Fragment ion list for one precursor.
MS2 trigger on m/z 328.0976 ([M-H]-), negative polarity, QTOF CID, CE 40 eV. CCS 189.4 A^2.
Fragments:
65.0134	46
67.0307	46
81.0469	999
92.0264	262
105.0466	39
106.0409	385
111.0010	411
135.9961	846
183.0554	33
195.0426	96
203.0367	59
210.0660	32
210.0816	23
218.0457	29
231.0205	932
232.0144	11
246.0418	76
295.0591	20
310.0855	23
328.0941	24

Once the [M-H]- adduct is accounted for, M = 328.0976 + 1.0073 = 329.1049 Da.
formula_candidates=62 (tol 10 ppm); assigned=C16H16ClN5O; error=+1.6 ppm; rdbe=11
Major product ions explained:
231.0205 C11H6ClN3O-, loss of C5H9N2
135.9961 C7H3ClN-, loss of C9H12N4O
111.0010 C6H4Cl-, loss of C10H11N5O
106.0409 C5H4N3-, loss of C11H11ClN2O
81.0469 C4H5N2-, loss of C12H10ClN3O
These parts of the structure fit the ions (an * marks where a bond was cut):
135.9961 *NC(*)c1ccc(Cl)cc1
111.0010 *c1ccc(Cl)cc1
106.0409 *NC(*)c1ccn(C)n1
Verdict: N-[(4-chlorophenyl)(1-methyl-1H-pyrazol-3-yl)methyl]-3-methyl-1H-pyrazole-5-carboxamide, formula C16H16ClN5O, SMILES Cc1cc(C(=O)NC(c2ccc(Cl)cc2)c2ccn(C)n2)[nH]n1.
